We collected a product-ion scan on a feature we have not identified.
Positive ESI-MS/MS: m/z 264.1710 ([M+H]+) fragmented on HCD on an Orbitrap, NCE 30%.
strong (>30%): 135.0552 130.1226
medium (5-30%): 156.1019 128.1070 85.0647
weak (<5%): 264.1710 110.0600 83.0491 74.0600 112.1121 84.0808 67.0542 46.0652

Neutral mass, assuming [M+H]+: 264.1710 - 1.0073 = 263.1637 Da.
Within 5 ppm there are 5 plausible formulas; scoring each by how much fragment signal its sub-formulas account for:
C14H21N3O2 +1.3 ppm, 100%
C11H22FN3O3 -3.0 ppm, 56%
C12H26NO3P -5.0 ppm, 56%
Fragment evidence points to C14H21N3O2; deviation +1.3 ppm, 6 rings plus double bonds.
Top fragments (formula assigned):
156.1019 C8H14NO2+, loss of C6H8N2
135.0552 C7H7N2O+, loss of C7H15NO
130.1226 C7H16NO+, loss of C7H6N2O
128.1070 C7H14NO+, loss of C7H8N2O
110.0600 C6H8NO+, loss of C8H14N2O
85.0647 C5H9O+, loss of C9H13N3O
Portions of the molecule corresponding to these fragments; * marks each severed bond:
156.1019 *C(=O)N(CC)CC1CCCO1
135.0552 *C(=O)Nc1ccncc1C
130.1226 *N(CC)CC1CCCO1
128.1070 *N(CC)CC1CCCO1
Our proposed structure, c1cc(NC(=O)N(CC)CC2CCCO2)c(C)cn1, matches the formula C14H21N3O2.
The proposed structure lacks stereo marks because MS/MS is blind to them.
